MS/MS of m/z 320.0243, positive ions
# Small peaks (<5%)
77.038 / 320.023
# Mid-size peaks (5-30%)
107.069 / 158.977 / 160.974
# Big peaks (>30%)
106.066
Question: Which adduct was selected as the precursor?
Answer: [M+H-NH3]+
Question: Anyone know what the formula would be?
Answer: C16H14Cl2N2O2
Question: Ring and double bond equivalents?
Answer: 10
Question: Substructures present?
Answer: amide, benzene ring, aryl chloride
Question: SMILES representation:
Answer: NC(=O)CN(C(=O)Cc1c(Cl)cccc1Cl)c1ccccc1
Question: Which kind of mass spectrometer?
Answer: Bruker timsTOF Pro 2
Question: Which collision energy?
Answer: 20 eV
Question: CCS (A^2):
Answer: 162.4
